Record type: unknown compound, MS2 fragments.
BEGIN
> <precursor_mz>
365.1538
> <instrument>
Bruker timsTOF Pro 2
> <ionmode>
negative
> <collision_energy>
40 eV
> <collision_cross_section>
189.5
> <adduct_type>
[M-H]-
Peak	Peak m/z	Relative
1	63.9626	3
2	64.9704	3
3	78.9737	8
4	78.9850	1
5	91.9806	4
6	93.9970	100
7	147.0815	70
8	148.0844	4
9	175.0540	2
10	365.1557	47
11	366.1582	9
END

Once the [M-H]- adduct is accounted for, M = 365.1538 + 1.0073 = 366.1611 Da.
formula_candidates=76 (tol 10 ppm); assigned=C18H26N2O4S; error=-0.7 ppm; rdbe=7
Peak-by-peak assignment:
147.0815 C10H11O-, loss of C8H14N2O3S
93.9970 CH4NO2S-, loss of C17H21NO2
91.9806 CH2NO2S-, loss of C17H23NO2
78.9737 HNO2S-, loss of C18H24NO2
64.9704 HO2S-, loss of C18H24N2O2
The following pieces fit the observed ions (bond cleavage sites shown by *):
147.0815 *c1cccc2c1OCC2(C)C
93.9970 *NS(C)(=O)=O
91.9806 *NS(C)(=O)=O
78.9737 *NS(*)(=O)=O
Compound: N-{[1-(3,3-dimethyl-2,3-dihydro-1-benzofuran-7-carbonyl)piperidin-4-yl]methyl}methanesulfonamide. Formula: C18H26N2O4S. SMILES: C1(C)(C)COc2c(C(=O)N3CCC(CNS(C)(=O)=O)CC3)cccc21.
